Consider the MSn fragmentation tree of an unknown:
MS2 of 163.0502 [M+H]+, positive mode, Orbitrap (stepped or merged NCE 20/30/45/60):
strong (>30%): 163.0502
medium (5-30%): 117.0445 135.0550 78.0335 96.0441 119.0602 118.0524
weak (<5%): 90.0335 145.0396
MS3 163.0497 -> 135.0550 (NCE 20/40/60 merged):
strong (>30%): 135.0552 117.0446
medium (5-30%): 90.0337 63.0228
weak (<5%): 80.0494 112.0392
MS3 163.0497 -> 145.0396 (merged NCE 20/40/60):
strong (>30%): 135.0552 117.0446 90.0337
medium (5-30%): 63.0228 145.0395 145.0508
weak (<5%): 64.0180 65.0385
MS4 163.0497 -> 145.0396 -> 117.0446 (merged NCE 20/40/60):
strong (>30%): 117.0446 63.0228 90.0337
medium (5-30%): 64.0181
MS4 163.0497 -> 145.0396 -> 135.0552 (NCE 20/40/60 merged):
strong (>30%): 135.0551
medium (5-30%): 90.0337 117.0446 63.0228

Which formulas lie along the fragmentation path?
C8H7N2O2+ -(CO)-> C7H7N2O+
C8H7N2O2+ -(H2O)-> C8H5N2O+ -(CO)-> C7H5N2+
1. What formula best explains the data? C8H6N2O2
2. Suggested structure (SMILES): O=C(O)c1ccn2ccnc2c1
